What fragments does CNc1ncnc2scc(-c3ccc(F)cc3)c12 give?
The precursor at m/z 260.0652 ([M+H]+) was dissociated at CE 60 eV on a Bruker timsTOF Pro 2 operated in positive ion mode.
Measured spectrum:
mz,intensity,formula
173.052,100,
158.041,64,
190.013,47,
218.031,40,
244.036,28,C12H7FN3S+
186.059,27,
227.008,23,C12H4FN2S+
133.046,22,
217.024,22,
146.043,21,
165.018,20,
185.052,18,
Collision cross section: 153.8
